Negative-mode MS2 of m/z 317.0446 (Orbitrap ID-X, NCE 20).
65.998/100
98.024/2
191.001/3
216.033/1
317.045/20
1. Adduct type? [M-H]-
2. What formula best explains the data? C14H11ClN4O3
3. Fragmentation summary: 65.998 C3NO-
4. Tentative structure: COc1cc(C(=O)Nc2cnn(-c3ccccc3Cl)c2)on1
